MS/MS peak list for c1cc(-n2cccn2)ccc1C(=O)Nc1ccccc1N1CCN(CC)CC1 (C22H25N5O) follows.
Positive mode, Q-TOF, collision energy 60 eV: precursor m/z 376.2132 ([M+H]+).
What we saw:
[
89.039 / 114 <C7H5+>
90.034 / 22 <C6H4N+>
102.034 / 25 <C7H4N+>
115.054 / 89 <C9H7+>
116.050 / 758 <C8H6N+>
117.045 / 175 <C7H5N2+>
142.053 / 247 <C9H6N2+>
143.061 / 964 <C9H7N2+>
157.076 / 24 <C10H9N2+>
171.056 / 999 <C10H7N2O+>
]
